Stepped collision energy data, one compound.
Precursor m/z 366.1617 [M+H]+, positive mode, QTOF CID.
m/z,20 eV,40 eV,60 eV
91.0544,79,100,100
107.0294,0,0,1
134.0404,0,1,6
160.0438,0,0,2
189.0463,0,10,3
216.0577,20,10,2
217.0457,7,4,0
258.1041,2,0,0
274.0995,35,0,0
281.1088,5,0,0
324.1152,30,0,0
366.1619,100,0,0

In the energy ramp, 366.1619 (C21H21FN3O2+) starts as the base peak and 91.0544 (C7H7+) ends as it.
Q: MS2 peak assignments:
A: 324.1152 C18H15FN3O2+; 274.0995 C14H13FN3O2+; 216.0577 C11H7FN3O+; 91.0544 C7H7+
Q: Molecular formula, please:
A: C21H20FN3O2
Q: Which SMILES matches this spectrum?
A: CC(C)N(Cc1ccccc1)C(=O)c1nn(-c2ccc(F)cc2)ccc1=O
